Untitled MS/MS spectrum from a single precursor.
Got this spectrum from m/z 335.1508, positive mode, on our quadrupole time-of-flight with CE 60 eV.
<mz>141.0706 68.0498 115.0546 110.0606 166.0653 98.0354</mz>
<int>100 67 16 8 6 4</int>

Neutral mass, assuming [M+H]+: 335.1508 - 1.0073 = 334.1435 Da.
Accurate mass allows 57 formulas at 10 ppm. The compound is C19H18N4O2 (+1.6 ppm, 13 rings plus double bonds).
Reading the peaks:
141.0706 C11H9+, loss of C8H10N4O2
110.0606 C6H8NO+, loss of C13H11N3O
98.0354 C3H4N3O+, loss of C16H15NO
68.0498 C4H6N+, loss of C15H13N3O2
All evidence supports C19H18N4O2 with the connectivity Cc1noc(C)c1CNc1nnc(Cc2ccc3ccccc3c2)o1.
Other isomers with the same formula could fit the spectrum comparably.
